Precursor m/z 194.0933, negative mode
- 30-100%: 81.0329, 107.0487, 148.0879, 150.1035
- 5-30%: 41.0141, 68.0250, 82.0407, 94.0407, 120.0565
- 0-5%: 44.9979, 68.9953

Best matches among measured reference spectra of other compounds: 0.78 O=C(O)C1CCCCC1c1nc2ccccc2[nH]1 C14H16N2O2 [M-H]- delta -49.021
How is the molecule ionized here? [M-H]-
Anyone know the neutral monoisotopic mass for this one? 195.1008
Candidate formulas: C9H13N3O2 (-1.0 ppm)
Formula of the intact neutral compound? C9H13N3O2
Elucidated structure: O=C(O)C1CCC(c2ncn[nH]2)CC1
Instrument: Orbitrap ID-X
Which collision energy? NCE 60
